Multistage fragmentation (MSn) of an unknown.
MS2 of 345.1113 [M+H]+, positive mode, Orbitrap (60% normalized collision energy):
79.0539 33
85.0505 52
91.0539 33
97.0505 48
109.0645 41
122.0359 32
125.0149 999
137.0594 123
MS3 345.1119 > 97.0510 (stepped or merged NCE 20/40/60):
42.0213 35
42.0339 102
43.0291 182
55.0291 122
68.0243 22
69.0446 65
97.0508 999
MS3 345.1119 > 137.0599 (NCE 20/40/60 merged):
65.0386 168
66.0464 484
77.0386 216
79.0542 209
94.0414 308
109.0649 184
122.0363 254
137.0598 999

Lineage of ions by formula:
C17H18ClN4O2+ -(C14H13ClO2)-> C3H5N4+
C17H18ClN4O2+ -(C9H9ClN4)-> C8H9O2+
- Formula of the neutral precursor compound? C17H17ClN4O2
- SMILES: Clc1ccc(COc2c(CNc3ncn[nH]3)cccc2OC)cc1
- Name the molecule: N-{2-[(4-chlorobenzyl)oxy]-3-methoxybenzyl}-4H-1,2,4-triazol-3-amine
